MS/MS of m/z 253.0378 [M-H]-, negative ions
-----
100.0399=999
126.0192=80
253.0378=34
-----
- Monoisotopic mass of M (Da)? 254.0458
- Possible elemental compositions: C6H12Cl2N6O (+0.4 ppm), C9H13ClF2N2S (-2.1 ppm), C10H11N2O4P (-2.2 ppm), C11H11ClN2O3 (-2.9 ppm), C6H8F2N4O5 (-4.7 ppm); 12 CHNOPSFCl formulas within 5 ppm
- Composition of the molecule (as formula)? C11H11ClN2O3
- If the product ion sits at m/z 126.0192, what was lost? C6H6ClN
- SMILES: O=C(Nc1ccc(Cl)cc1)NC1(C(=O)O)CC1
- Instrument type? Orbitrap ID-X
- Which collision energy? NCE 15%
